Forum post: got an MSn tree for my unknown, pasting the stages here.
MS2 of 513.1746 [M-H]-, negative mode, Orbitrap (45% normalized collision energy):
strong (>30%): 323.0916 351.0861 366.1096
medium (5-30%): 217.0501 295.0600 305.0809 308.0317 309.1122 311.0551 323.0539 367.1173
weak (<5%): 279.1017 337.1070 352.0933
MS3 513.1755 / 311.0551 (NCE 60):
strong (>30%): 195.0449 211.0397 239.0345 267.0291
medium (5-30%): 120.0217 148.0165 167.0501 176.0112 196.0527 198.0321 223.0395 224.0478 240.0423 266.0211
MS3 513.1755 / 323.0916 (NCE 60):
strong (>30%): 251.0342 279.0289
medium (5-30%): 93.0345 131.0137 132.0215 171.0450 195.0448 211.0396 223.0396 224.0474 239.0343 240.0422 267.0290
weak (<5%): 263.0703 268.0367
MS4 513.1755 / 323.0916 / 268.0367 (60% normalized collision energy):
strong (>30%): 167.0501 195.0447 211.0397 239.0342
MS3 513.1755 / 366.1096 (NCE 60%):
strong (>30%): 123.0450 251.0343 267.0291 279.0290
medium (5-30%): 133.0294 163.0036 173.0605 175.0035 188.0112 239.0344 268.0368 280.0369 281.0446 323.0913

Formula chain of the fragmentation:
C27H29O10-, minus C10H18O4 gives C17H11O6-
C27H29O10-, minus C8H14O5 gives C19H15O5-, minus C4H7 gives C15H8O5-
C27H29O10-, minus C6H11O4 gives C21H18O6-
Q: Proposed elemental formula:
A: C27H30O10
Q: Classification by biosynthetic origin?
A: Shikimates and Phenylpropanoids / Flavonoids
Q: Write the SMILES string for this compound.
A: COc1ccc(-c2oc3c(CC=C(C)C)c(O)cc(O)c3c(=O)c2OC2OC(C)C(O)C(O)C2O)cc1
Q: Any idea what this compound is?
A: Baohuoside I
Q: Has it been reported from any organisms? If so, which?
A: Epimedium sagittatum, Epimedium pubescens, Epimedium acuminatum, Epimedium sempervirens and 7 more
